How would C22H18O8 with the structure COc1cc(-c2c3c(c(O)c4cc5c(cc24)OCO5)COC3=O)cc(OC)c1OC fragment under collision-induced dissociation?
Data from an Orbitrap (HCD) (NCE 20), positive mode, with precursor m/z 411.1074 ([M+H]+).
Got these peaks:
peak_list:
  362.0783: 3  # C21H14O6+
  367.1169: 5  # C21H19O6+
  393.0969: 10  # C22H17O7+
  396.0841: 10  # C21H16O8+
  411.1071: 100  # C22H19O8+
